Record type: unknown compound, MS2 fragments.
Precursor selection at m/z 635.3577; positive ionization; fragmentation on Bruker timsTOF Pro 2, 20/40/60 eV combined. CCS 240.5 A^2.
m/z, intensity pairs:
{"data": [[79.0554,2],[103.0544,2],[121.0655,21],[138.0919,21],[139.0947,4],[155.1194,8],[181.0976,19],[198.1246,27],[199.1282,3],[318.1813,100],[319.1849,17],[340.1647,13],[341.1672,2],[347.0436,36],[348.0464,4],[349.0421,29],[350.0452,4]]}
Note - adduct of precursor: [2M+H]+. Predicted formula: C17H23N3O3. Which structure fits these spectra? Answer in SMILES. Cc1noc(C)c1C(C)CNC(=O)NC(CO)c1ccccc1.
